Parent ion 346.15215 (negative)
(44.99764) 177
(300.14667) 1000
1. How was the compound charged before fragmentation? [M+HCOO]-
2. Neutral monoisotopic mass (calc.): 301.1539
3. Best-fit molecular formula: C15H19N5O2
4. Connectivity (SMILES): O=C(NCCNc1cc(-n2cccc2)ncn1)C1CCCO1
5. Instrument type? Orbitrap ID-X
6. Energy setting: NCE 15
